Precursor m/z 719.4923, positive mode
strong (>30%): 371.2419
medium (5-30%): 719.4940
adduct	[2M+Na]+
neutral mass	348.2525
formula	C19H32N4O2
fragments	371.2419 C19H32N4NaO2+
instrument	Bruker timsTOF Pro 2
collision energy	stepped 20/40/60 eV
ccs	281.3
